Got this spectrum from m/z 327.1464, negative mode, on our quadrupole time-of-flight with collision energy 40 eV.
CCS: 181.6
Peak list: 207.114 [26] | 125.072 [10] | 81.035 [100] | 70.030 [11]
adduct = [M-H]-
formula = C17H20N4O3
rdbe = 10
groups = amide; urea; pyridine; piperidine; furan
smiles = c1(C)ccc(C(=O)NC2CCN(C(=O)Nc3ccncc3)CC2)o1
